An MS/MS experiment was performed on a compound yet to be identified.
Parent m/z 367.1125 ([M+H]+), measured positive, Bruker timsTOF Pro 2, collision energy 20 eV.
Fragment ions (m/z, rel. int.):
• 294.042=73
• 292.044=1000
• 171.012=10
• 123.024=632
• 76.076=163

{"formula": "C17H19FN2O4S", "groups": "amide; alcohol; sulfonamide; benzene ring; aryl fluoride", "smiles": "c1ccc(CNC(=O)c2ccccc2F)c(S(=O)(=O)N(C)CCO)c1"}
